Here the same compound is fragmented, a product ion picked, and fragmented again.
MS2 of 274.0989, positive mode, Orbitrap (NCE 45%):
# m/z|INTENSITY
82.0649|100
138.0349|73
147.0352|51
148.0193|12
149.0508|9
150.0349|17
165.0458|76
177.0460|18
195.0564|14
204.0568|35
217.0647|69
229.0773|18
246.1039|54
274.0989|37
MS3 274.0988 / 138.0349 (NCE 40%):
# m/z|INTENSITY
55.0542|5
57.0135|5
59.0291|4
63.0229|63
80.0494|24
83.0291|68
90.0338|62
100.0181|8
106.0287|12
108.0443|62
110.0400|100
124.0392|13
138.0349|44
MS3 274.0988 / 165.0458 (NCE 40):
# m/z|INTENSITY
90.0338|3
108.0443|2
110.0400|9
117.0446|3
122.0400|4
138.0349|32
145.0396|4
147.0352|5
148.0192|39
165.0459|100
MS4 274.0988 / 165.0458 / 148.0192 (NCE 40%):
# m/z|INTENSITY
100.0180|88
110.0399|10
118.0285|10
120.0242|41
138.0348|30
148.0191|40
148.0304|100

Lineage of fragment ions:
C14H13FN3O2+, minus C6H7NO gives C8H6FN2O+, minus H3N gives C8H3FNO+
Question: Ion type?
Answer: [M+H]+
Question: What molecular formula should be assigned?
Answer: C14H12FN3O2
Question: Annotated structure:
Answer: CCCc1nc(-c2nc3cccc(F)c3c(=O)[nH]2)co1
